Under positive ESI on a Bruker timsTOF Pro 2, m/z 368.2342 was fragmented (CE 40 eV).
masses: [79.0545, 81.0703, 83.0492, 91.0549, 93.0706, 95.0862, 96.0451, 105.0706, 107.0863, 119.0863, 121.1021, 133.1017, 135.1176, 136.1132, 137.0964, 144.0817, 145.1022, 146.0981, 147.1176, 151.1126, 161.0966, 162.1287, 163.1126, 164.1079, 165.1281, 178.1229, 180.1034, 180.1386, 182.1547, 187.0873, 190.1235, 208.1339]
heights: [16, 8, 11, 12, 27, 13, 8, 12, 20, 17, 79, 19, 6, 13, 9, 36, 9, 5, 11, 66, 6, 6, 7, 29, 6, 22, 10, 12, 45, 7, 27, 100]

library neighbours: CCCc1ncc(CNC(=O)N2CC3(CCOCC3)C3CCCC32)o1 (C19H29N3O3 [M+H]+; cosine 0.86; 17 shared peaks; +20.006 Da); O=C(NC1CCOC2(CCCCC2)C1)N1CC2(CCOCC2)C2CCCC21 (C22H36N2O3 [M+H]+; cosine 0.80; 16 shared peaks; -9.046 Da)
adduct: [M+H]+
candidate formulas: C13H31FN7O2P (+2.3 ppm), C22H29N3O2 (+2.6 ppm), C20H28F3N3 (+9.2 ppm); 32 CHNOPSFCl formulas within 10 ppm
formula: C22H29N3O2
fragments: 208.1339 C12H18NO2+; 151.1126 C10H15O+; 121.1021 C9H13+
rdbe: 10
smiles: O=C(NCCc1cccc2[nH]ccc12)N1CC2(CCOCC2)C2CCCC21
